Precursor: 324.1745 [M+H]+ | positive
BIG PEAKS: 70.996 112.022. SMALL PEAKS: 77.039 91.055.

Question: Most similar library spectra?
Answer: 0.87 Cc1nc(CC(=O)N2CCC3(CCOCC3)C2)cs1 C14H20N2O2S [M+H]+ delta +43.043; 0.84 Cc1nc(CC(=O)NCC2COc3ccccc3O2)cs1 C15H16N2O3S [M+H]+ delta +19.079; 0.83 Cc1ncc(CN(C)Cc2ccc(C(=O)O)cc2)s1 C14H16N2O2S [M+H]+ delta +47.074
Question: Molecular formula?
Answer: C16H25N3O2S
Question: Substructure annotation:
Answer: urea, thiazole
Question: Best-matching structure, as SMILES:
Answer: CCOC1CC(NC(=O)N(C)Cc2csc(C)n2)C12CCC2
Question: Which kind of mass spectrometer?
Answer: Bruker timsTOF Pro 2
Question: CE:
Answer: 60 eV
Question: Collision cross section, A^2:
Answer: 182.3
